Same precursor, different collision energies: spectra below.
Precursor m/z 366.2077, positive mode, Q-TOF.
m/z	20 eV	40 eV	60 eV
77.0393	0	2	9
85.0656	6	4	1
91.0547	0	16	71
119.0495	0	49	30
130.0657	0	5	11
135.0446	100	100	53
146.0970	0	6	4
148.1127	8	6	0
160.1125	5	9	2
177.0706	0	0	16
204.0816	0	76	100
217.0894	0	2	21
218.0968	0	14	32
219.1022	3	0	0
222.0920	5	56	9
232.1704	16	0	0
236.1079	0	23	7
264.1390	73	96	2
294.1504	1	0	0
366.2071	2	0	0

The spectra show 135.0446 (C8H7O2+) as the strongest signal at low energy, with 204.0816 (C15H10N+) taking its place at high energy.
Adduct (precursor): [M+H]+. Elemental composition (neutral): C23H27NO3. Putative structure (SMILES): c1cccc2c1C(C)CCN2C(=O)c1ccccc1COC1CCOCC1.
